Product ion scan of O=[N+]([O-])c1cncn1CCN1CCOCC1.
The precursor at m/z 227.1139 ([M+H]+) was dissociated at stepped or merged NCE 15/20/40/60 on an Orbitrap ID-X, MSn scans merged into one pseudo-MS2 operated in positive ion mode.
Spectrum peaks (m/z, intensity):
high:
114.0913
mid:
42.0339	70.0651
low:
44.0496	55.0417	68.0495	84.0808
